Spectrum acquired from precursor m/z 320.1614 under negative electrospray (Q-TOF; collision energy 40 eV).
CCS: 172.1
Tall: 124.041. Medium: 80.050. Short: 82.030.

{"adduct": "[M-H]-", "precursor_ion": "C16H22N3O4-", "fragments": "124.041 C6H6NO2-, 82.030 C4H4NO-, 80.050 C5H6N-", "formula": "C16H23N3O4", "smiles": "Cc1cc(O)cc(=O)n1CCC(=O)N1CC2OCCN(C)C2C1"}
